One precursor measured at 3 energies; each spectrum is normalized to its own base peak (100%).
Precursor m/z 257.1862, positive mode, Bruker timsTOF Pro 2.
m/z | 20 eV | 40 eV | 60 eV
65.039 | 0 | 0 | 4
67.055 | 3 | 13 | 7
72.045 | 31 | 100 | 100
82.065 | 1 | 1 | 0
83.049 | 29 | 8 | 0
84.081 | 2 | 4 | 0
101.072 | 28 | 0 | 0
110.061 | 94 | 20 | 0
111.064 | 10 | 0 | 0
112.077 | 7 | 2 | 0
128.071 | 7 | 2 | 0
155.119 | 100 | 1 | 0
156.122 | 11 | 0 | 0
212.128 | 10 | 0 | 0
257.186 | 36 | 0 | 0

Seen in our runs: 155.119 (C8H15N2O+) tops the low-energy scan, 72.045 (C3H6NO+) tops the high-energy scan.
Q: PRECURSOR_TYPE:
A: [M+H]+
Q: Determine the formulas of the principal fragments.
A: 155.119 C8H15N2O+, 110.061 C6H8NO+, 101.072 C4H9N2O+, 83.049 C5H7O+, 72.045 C3H6NO+, 67.055 C5H7+
Q: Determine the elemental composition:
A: C13H24N2O3
Q: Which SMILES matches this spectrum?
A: CN(C)C(=O)N1CCC(OCC2CCOC2)CC1
